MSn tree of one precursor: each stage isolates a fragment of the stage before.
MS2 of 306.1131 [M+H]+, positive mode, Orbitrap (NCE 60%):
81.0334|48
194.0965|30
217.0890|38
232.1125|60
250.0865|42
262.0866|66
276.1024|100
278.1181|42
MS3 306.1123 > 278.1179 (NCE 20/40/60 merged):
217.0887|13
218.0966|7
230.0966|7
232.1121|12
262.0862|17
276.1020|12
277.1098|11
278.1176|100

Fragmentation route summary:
C19H16NO3+ -(CO)-> C18H16NO2+
Deduce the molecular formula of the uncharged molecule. C19H15NO3
Propose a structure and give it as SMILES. O=C(O)c1c2c(nc3ccccc13)C(=Cc1ccco1)CCC2
